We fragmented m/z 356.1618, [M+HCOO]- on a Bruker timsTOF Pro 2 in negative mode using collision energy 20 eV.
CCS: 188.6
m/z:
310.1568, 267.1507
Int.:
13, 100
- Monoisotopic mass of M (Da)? 311.1634
- Which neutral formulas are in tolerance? C18H21N3O2 (+0.7 ppm), C11H26FN5S2 (+7.2 ppm), C14H17N9 (+9.3 ppm); 26 CHNOPSFCl formulas within 10 ppm
- MolecularFormula: C18H21N3O2
- Assigned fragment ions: 310.1568 C18H20N3O2-; 267.1507 C17H19N2O-
- SMILES: Cc1cccc(-c2cccc(CNC(=O)C(C)NC(N)=O)c2)c1
